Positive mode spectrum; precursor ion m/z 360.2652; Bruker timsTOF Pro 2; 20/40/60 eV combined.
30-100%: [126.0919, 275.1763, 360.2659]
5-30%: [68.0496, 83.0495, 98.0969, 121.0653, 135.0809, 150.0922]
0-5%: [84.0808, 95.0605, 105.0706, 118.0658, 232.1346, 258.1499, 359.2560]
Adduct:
[M+H]+
What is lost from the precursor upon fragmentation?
C5H11N (piperidine) to 275.1763
Motif-indicating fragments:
84.0808 = tetrahydropyridinium (piperidine type)
State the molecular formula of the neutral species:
C21H33N3O2
Rings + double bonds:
7
Groups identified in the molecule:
amide, methoxy, secondary amine, tertiary amine, benzene ring, piperidine, pyrrolidine
Which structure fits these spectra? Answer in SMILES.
COc1ccccc1C(CNC(=O)C(C)C1CCNC1)N1CCCCC1
